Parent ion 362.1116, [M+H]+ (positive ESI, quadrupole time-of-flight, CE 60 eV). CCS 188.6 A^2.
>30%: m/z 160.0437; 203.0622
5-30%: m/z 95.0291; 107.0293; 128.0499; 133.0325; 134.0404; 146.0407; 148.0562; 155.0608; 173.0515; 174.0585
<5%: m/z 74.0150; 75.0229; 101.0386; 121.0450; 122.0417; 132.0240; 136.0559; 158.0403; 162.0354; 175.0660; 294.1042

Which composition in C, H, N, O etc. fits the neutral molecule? C18H14F3N3O2
Please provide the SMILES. Cc1cc(C(=O)Nc2ccc(OC(F)F)cc2)nn1-c1cccc(F)c1
